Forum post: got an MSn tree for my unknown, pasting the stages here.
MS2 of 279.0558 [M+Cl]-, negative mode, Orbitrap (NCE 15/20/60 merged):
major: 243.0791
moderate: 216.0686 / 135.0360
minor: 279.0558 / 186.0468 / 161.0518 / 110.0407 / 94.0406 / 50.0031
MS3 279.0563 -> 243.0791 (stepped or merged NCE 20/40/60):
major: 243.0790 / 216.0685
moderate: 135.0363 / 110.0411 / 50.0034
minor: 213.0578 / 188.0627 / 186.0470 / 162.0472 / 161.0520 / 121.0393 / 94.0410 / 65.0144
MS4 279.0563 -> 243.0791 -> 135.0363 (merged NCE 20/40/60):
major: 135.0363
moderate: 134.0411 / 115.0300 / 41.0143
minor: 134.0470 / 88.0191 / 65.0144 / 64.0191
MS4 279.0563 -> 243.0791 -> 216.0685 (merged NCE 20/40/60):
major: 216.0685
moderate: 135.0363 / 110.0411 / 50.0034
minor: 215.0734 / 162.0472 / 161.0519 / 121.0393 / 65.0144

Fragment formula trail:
C11H9ClFN6- -(ClH)-> C11H8FN6- -(CHN)-> C10H7FN5-
FORMULA: C11H9FN6
SMILES: N(c1ccc(F)cc1)c1[nH]nc2ncnc(N)c12
